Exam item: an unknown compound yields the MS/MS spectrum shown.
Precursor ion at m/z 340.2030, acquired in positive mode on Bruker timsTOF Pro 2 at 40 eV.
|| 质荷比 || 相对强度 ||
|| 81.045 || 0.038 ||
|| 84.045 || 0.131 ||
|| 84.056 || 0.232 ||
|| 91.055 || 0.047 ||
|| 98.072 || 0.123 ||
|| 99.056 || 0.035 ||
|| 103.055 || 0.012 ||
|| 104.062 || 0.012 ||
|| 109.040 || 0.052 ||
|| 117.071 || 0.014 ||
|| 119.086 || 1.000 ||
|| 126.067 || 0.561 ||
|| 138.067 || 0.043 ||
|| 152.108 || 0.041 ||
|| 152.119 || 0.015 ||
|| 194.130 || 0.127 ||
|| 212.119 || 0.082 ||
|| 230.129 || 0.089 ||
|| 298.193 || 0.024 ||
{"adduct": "[M+H]+", "formula": "C20H25N3O2", "groups": "lactam, benzene ring", "smiles": "Cc1ccc(C)c(Cc2nc(C3CC(=O)N(CC4CCC4)C3)no2)c1"}
